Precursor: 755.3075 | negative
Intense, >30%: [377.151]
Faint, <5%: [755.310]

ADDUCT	[2M-H]-
NEUTRAL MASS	378.1580
FORMULA	C22H22N2O4
FRAGMENTS	377.151 C22H21N2O4-
INSTRUMENT	Bruker timsTOF Pro 2
COLLISION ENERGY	20 eV
CCS	257.4
